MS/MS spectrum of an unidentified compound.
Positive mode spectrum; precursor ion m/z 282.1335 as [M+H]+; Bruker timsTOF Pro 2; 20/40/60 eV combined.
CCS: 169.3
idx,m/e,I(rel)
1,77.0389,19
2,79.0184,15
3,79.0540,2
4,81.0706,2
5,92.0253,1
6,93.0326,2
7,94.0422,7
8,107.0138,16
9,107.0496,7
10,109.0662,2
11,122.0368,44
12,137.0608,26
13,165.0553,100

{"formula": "C14H19NO5", "smiles": "CCCOC(=O)CNC(=O)c1cc(OC)cc(OC)c1"}
